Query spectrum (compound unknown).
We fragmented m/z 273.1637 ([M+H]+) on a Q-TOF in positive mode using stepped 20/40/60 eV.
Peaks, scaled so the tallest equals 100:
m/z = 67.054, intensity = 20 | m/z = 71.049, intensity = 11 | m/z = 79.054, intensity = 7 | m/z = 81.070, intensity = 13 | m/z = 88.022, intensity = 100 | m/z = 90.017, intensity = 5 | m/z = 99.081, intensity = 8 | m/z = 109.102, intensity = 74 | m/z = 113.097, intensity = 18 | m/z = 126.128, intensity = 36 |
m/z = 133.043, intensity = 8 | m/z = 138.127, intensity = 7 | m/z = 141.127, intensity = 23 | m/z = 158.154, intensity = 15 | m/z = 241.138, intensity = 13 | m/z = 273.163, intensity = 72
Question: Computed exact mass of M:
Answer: 272.1558
Question: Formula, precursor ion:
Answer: C13H25N2O2S+
Question: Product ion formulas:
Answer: 158.154 C9H20NO+; 141.127 C9H17O+; 126.128 C8H16N+; 113.097 C7H13O+; 109.102 C8H13+; 88.022 C3H6NS+; 81.070 C6H9+; 67.054 C5H7+
Question: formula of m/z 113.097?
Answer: C7H13O+
Question: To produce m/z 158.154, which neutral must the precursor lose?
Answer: C4H5NOS
Question: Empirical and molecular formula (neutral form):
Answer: C13H24N2O2S
Question: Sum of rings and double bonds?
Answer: 3
Question: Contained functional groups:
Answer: amide; methoxy; secondary amine; thioether
Question: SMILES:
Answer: N(C(=O)C1CSCN1)C1CC(OC)C1(CC)CC
